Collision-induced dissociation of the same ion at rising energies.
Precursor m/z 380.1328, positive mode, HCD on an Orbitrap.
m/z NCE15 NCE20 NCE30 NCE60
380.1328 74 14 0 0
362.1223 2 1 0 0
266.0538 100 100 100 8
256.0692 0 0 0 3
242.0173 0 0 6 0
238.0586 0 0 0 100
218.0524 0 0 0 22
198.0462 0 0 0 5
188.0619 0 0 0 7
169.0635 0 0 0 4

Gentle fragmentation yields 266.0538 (C12H7F3N3O+) as the main ion, while stronger fragmentation makes 238.0586 (C11H7F3N3+) the main ion.
- In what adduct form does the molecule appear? [M+H]+
- Elemental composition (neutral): C17H16F3N5O2
- Structure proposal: O=C1CC(CNC(=O)c2cccc(Nc3nccc(C(F)(F)F)n3)c2)CN1
